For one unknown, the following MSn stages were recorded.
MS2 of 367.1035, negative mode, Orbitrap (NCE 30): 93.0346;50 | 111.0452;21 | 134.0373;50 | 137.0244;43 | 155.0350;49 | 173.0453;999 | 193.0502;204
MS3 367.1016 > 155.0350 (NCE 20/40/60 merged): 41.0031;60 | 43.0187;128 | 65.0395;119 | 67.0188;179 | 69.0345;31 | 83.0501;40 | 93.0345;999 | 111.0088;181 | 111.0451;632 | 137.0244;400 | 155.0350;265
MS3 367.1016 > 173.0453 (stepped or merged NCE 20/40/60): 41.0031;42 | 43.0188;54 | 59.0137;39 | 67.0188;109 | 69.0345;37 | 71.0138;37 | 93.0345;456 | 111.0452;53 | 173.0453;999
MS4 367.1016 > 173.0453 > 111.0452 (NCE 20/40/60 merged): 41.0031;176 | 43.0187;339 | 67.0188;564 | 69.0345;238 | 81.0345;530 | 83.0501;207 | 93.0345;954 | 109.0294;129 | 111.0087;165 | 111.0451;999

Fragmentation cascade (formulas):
C17H19O9- -(C10H12O5)-> C7H7O4-
C17H19O9- -(C10H10O4)-> C7H9O5- -(CH2O3)-> C6H7O2-
Ion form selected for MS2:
[M-H]-
Molecular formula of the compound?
C17H20O9
Chemical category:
Organooxygen compounds / Alcohols and polyols
Biosynthetic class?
Shikimates and Phenylpropanoids > Phenylpropanoids (C6-C3)
Tentative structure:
COc1cc(C=CC(=O)OC2C(O)CC(O)(C(=O)O)CC2O)ccc1O
Compound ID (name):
4-Feruloylquinic acid
